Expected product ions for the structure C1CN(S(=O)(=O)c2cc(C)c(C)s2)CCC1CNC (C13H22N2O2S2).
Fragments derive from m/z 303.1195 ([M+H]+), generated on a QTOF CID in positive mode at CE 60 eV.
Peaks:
MEDIUM, 5 to 30%: m/z 65.039 [C5H5+] 77.039 [C6H5+] 78.046 [C6H6+] 84.081 [C5H10N+] 111.027 [C6H7S+]
STRONG, over 30%: m/z 67.055 [C5H7+] 99.027 [C5H7S+] 127.022
CCS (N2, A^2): 169.5
